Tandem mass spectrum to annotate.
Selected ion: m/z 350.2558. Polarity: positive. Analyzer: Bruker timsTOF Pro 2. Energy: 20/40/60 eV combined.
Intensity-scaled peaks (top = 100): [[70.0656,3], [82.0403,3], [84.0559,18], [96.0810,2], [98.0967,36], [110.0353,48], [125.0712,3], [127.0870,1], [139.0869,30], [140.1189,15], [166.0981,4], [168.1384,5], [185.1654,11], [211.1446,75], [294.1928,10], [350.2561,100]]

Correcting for [M+H]+, the parent compound comes out at 350.2558 - 1.0073 = 349.2485 Da.
Within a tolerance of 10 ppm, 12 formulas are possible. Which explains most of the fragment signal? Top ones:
C18H31N5O2 +2.1 ppm, 100%
C13H32ClN9 +4.6 ppm, 86%
C13H29F2N9 -8.2 ppm, 52%
C16H30F3N5 +9.1 ppm, 72%
best_formula=C18H31N5O2 ppm_error=+2.1 rdbe=6
Key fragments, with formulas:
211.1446 C11H19N2O2+, loss of C7H13N3
139.0869 C7H11N2O+, loss of C11H21N3O
110.0353 C4H4N3O+, loss of C14H28N2O
98.0967 C6H12N+, loss of C12H20N4O2
84.0559 C3H6N3+, loss of C15H26N2O2
Bond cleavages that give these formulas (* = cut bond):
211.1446 *C(=O)NC1CCN(CC2CCOC2)CC1
139.0869 *CN1CCC(NC(*)=O)CC1
110.0353 *C(=O)Nc1ccnn1*
98.0967 *CN1CCC(*)CC1
Spectrum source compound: CC(C)(C)n1nccc1NC(=O)NC1CCN(CC2CCOC2)CC1, C18H31N5O2.
Spatial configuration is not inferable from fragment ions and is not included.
